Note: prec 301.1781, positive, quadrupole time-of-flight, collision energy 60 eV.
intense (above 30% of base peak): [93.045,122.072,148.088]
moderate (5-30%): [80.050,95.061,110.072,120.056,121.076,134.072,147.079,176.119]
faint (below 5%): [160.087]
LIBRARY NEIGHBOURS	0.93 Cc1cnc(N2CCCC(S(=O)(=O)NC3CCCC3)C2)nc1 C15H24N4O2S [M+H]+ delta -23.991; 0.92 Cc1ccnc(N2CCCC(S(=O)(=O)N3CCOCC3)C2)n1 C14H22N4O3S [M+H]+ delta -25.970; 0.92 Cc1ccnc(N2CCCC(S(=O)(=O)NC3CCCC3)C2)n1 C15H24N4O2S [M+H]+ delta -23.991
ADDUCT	[M+H]+
FORMULA	C15H20N6O
FRAGMENTS	176.119 C10H14N3+, 148.088 C8H10N3+, 134.072 C7H8N3+, 122.072 C6H8N3+, 121.076 C7H9N2+, 110.072 C5H8N3+, 95.061 C5H7N2+, 93.045 C5H5N2+
SMILES	CNC(=O)c1ccn(C2CCCN(c3nccc(C)n3)C2)n1
